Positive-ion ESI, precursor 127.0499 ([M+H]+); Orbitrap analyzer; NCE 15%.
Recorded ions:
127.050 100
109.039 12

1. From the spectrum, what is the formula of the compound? C5H6N2O2
2. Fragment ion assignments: 109.039 C5H5N2O+
3. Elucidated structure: Cn1cnc(C(=O)O)c1
